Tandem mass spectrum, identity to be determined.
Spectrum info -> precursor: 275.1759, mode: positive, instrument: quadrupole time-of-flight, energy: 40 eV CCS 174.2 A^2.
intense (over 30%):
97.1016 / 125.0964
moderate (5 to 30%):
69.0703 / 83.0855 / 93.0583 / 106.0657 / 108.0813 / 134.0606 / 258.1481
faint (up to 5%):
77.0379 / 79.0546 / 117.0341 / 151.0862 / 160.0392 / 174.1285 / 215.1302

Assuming [M+H]+, what neutral mass results? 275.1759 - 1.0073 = 274.1686 Da.
Even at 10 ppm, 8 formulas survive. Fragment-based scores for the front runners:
C16H22N2O2 +1.8 ppm, 92%
C13H23FN2O3 -2.4 ppm, 71%
C9H19FN8O +7.4 ppm, 85%
Fragments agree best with C16H22N2O2, which has 7 rings plus double bonds and a +1.8 ppm error.
MS2 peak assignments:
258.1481 C16H20NO2+, loss of ammonia (H3N)
134.0606 C8H8NO+, loss of C8H15NO
125.0964 C8H13O+, loss of C8H10N2O
108.0813 C7H10N+, loss of C9H13NO2
106.0657 C7H8N+, loss of C9H15NO2
97.1016 C7H13+, loss of C9H10N2O2
93.0583 C6H7N+, loss of C10H16NO2
83.0855 C6H11+, loss of C10H12N2O2
69.0703 C5H9+, loss of C11H14N2O2
Bond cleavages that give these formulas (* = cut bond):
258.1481 *C(=O)c1ccc(C)c(NC(=O)C2C(C)(C)C2(C)C)c1
134.0606 *c1cc(C(N)=O)ccc1C
125.0964 *C(=O)C1C(C)(C)C1(C)C
108.0813 *Nc1cc(*)ccc1C
All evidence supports C16H22N2O2 with the connectivity CC1(C)C(C(=O)Nc2cc(C(N)=O)ccc2C)C1(C)C.
